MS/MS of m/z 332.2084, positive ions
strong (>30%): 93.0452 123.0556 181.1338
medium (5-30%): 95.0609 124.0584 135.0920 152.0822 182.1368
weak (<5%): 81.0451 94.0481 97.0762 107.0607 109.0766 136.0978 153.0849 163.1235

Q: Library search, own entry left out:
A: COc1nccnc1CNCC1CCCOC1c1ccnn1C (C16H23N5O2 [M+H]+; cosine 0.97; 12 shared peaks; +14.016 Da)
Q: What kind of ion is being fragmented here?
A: [M+H]+
Q: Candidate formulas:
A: C17H25N5O2 (+0.9 ppm), C12H28F3N5S (-1.9 ppm), C12H26ClN9 (+3.5 ppm), C16H29NO6 (+4.9 ppm), C14H29N5O2S (-9.3 ppm); 16 CHNOPSFCl formulas within 10 ppm
Q: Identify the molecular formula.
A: C17H25N5O2
Q: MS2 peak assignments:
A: 181.1338 C10H17N2O+; 123.0556 C6H7N2O+; 93.0452 C5H5N2+
Q: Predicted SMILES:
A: CCn1nccc1C1OCCCC1CNCc1nccnc1OC
Q: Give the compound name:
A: {[(2R,3S)-2-(1-ethyl-1H-pyrazol-5-yl)oxan-3-yl]methyl}[(3-methoxypyrazin-2-yl)methyl]amine
Q: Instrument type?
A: Bruker timsTOF Pro 2
Q: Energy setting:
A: 40 eV
Q: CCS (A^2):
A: 179.7
